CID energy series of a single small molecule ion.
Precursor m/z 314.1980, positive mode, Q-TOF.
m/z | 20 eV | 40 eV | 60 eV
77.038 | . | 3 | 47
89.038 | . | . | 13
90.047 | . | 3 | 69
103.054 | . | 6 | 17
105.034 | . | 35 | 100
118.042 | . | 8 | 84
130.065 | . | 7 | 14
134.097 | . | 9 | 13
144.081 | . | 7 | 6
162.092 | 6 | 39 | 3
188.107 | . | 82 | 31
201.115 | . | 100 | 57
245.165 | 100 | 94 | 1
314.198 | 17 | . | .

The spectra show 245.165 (C15H21N2O+) as the strongest signal at low energy, with 105.034 (C7H5O+) taking its place at high energy.
Adduct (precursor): [M+H]+. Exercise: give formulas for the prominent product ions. 245.165 C15H21N2O+, 201.115 C11H13N4+, 188.107 C12H14NO+, 162.092 C10H12NO+, 134.097 C9H12N+, 130.065 C9H8N+, 118.042 C6H4N3+, 105.034 C7H5O+. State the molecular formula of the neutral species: C17H23N5O. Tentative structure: c1(C(=O)N2CCCC2Cn2ccnn2)ccc(CN(C)C)cc1. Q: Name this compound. dimethyl({4-[(2S)-2-[(1H-1,2,3-triazol-1-yl)methyl]pyrrolidine-1-carbonyl]phenyl}methyl)amine.
